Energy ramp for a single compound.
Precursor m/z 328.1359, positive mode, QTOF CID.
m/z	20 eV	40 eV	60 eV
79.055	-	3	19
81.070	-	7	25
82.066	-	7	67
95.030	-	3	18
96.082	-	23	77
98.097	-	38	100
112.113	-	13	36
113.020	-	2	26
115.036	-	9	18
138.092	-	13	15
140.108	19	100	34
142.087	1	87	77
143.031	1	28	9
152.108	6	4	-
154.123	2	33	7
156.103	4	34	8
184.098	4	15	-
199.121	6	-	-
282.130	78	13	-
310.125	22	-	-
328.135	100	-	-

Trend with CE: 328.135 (C16H20F2NO4+) dominant early, 98.097 (C6H12N+) dominant late.
Adduct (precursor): [M+H]+
MS2 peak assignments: 310.125 C16H18F2NO3+; 282.130 C15H18F2NO2+; 156.103 C8H14NO2+; 154.123 C9H16NO+; 143.031 C7H5F2O+; 142.087 C7H12NO2+; 140.108 C8H14NO+; 115.036 C6H5F2+
Neutral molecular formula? C16H19F2NO4
Compound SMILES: O=C(O)CC1CCCN(C(=O)COc2ccc(F)cc2F)CC1
